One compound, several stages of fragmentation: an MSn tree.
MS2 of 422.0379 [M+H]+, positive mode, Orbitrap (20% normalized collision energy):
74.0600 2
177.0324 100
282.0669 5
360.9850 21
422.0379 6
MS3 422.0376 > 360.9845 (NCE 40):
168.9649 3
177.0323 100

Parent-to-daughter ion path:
C17H17BrF4NO2+ -(C2H7NO)-> C15H10BrF4O+
Formula: C17H16BrF4NO2
Smiles: OCCNCc1cc(Br)ccc1OCc1ccc(F)c(C(F)(F)F)c1
Name: USP25/28 inhibitor AZ1
